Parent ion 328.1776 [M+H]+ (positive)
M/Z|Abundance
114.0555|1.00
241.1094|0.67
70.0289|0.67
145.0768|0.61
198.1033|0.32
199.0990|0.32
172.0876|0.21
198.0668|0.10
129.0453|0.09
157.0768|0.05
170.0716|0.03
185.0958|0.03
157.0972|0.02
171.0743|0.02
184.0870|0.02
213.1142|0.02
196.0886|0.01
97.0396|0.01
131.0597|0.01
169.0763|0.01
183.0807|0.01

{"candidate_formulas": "C12H24F3N5S (-0.4 ppm), C17H21N5O2 (+2.4 ppm), C13H26FNO7 (+3.0 ppm), C15H20F3N5 (+9.9 ppm); 31 CHNOPSFCl formulas within 10 ppm", "formula": "C17H21N5O2", "fragments": "241.1094 C13H13N4O+; 199.0990 C11H11N4+; 198.1033 C12H12N3+; 198.0668 C11H8N3O+; 172.0876 C10H10N3+; 129.0453 C8H5N2+; 114.0555 C5H8NO2+; 70.0289 C3H4NO+", "smiles": "O=C(N1CCOCC1)N1CCN(c2cnc3ccccc3n2)CC1", "instrument": "Bruker timsTOF Pro 2", "collision_energy": "40 eV", "ccs": "172.8"}
